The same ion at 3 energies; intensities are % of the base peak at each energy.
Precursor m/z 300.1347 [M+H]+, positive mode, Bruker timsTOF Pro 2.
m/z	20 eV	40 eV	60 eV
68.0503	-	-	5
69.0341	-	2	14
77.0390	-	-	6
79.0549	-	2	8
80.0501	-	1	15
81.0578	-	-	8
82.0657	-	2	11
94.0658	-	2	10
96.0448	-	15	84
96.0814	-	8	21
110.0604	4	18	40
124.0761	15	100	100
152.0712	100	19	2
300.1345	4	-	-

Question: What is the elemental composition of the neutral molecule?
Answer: C16H17N3O3
Question: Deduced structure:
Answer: COc1ccccc1-c1noc(CCCc2ncc(C)o2)n1
